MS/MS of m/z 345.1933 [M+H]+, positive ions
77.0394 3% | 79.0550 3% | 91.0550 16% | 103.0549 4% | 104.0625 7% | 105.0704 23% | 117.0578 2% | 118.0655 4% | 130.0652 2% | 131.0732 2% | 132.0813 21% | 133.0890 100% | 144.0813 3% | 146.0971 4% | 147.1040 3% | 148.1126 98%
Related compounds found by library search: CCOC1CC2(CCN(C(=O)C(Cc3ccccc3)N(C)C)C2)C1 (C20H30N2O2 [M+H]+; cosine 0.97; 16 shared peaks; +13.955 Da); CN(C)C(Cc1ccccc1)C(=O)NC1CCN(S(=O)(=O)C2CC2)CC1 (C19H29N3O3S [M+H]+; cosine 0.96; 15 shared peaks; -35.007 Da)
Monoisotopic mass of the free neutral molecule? 344.1848
Chemical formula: C18H24N4O3
Which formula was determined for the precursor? C18H25N4O3+
Identify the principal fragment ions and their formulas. 148.1126 C10H14N+; 133.0890 C9H11N+; 132.0813 C9H10N+; 118.0655 C8H8N+; 105.0704 C8H9+; 104.0625 C8H8+; 103.0549 C8H7+; 91.0550 C7H7+
Diagnostic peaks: 91.0550 = benzyl/tropylium
Molecular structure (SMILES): Cc1nnc(C2CN(C(=O)C(Cc3ccccc3)N(C)C)CCO2)o1
What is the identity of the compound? 2-(dimethylamino)-1-[2-(5-methyl-1,3,4-oxadiazol-2-yl)morpholin-4-yl]-3-phenylpropan-1-one
Which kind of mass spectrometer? Bruker timsTOF Pro 2
Energy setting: 60 eV
Collision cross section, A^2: 177.5
